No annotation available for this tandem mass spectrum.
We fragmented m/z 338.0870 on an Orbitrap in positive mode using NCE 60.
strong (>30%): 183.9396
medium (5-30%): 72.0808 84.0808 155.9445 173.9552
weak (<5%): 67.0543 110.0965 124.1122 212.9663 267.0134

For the [M+H]+ case the neutral comes to 338.0870 - 1.0073 = 337.0797 Da.
The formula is C15H20BrN3O (+2.2 ppm, RDBE 7).
Fragments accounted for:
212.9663 C7H6BrN2O+, loss of C8H15N
183.9396 C6H3BrNO+, loss of C9H18N2
155.9445 C5H3BrN+, loss of C10H18N2O
84.0808 C5H10N+, loss of C10H11BrN2O; tetrahydropyridinium (piperidine type)
72.0808 C4H10N+, loss of C11H11BrN2O
Observed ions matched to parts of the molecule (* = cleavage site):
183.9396 *C(=O)c1cncc(Br)c1
155.9445 *c1cncc(Br)c1
72.0808 *N1CCCC1
Result: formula C15H20BrN3O, SMILES O=C(c1cncc(Br)c1)N1CCC(N2CCCC2)CC1
